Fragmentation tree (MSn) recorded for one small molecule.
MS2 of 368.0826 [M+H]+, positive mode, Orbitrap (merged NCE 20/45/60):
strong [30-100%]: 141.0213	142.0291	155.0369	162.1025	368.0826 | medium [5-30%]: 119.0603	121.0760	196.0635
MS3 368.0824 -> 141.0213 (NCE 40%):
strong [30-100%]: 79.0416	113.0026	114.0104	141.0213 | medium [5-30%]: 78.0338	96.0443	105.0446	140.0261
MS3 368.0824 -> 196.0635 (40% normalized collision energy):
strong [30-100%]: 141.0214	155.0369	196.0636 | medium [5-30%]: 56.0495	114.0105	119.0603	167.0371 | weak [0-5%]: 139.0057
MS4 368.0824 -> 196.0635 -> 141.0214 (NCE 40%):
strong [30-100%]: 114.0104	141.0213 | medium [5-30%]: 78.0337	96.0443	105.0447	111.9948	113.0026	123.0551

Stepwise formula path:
C16H19ClN3O3S+ -(C10H13NO3S)-> C6H6ClN2+
C16H19ClN3O3S+ -(C7H8O3S)-> C9H11ClN3+ -(C3H5N)-> C6H6ClN2+
Q: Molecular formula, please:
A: C16H18ClN3O3S
Q: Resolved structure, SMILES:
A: COc1ccc(S(=O)(=O)N2CCN(c3ccncc3Cl)CC2)cc1
